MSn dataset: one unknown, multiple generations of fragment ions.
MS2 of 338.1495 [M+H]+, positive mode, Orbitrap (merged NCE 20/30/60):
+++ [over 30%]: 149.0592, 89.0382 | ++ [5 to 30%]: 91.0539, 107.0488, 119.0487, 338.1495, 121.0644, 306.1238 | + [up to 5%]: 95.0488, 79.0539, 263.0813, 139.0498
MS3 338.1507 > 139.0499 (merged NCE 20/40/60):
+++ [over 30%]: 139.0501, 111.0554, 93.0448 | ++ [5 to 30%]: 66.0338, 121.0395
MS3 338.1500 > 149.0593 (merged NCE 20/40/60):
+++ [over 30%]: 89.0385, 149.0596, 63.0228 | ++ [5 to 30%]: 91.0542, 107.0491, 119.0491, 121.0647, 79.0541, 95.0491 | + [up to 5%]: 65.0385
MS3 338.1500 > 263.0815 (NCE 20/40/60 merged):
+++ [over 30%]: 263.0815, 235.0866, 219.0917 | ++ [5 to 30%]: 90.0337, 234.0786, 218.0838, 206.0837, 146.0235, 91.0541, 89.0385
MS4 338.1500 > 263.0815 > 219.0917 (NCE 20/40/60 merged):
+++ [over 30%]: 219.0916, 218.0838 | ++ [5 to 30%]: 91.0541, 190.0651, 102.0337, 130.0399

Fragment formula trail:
C19H20N3O3+ -(C10H11N3O)-> C9H9O2+
C19H20N3O3+ -(C3H9NO)-> C16H11N2O2+ -(CO2)-> C15H11N2+
Proposed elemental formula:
C19H19N3O3
Molecular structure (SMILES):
C(OC)c1cccc(C(=O)N(C)Cc2nc(=O)c3ccccc3[nH]2)c1
